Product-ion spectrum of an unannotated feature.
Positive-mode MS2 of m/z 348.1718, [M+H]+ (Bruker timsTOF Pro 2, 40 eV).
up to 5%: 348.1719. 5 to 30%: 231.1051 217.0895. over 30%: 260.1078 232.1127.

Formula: C21H21N3O2
Smiles: c1cccc2c(C)c(CC(=O)N(C)CC(N)=O)c(-c3ccccc3)nc12
